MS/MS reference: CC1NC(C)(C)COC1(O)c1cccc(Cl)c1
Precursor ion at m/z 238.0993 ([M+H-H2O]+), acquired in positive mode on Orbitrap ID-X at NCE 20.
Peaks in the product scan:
MAJOR [above 30% of base peak]: 238.100 | MODERATE [5-30%]: 105.033 / 139.031 / 166.042 / 167.050 | MINOR [below 5%]: 71.073 / 72.080 / 131.073
